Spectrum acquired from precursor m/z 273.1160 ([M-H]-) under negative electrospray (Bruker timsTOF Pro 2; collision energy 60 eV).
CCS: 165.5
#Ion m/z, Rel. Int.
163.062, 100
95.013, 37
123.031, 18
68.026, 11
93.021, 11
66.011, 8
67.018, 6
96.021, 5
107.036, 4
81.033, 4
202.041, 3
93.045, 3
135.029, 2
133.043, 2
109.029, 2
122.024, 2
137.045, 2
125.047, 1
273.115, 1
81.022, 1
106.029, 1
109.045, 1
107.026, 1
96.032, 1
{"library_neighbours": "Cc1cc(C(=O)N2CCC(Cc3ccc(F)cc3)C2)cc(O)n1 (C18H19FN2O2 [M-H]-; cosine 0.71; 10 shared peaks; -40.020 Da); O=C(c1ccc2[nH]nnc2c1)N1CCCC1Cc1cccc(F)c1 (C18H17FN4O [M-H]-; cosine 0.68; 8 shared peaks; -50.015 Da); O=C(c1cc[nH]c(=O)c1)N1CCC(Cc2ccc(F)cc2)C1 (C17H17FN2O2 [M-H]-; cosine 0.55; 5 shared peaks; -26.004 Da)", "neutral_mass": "274.1230", "candidate_formulas": "C14H15FN4O (+1.0 ppm), C16H19ClN2 (-1.5 ppm), C9H18N6O2S (+7.6 ppm), C9H21F2N2O3P (-9.2 ppm), C10H21ClF2N2O2 (-9.8 ppm); 22 CHNOPSFCl formulas within 10 ppm", "formula": "C14H15FN4O", "smiles": "O=C(c1nc[nH]n1)N1CCC(Cc2ccc(F)cc2)C1"}
